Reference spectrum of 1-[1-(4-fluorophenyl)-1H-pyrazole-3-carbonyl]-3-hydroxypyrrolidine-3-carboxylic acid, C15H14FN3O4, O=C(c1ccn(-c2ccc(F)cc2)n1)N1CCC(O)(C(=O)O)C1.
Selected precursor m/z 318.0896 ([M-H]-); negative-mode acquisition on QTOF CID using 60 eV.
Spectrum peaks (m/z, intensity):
major (over 30%): 110.0404,161.0519
moderate (5 to 30%): 134.0403
minor (up to 5%): 90.0345,114.0345
